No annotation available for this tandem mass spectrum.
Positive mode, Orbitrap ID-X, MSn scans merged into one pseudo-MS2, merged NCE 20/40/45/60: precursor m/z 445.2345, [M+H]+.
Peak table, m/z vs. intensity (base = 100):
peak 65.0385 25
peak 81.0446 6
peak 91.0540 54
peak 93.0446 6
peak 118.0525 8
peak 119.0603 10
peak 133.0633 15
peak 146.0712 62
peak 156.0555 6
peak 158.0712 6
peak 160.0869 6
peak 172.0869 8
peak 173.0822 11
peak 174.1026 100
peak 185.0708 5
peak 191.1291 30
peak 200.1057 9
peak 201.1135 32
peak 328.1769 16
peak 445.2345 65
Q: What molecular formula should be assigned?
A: C25H28N6O2
Q: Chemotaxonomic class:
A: Piperidines
Q: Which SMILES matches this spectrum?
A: C1(NCc2ccccc2)=Nc2ncccc2NC12CCCN(C(=O)Cc1c(C)noc1C)C2
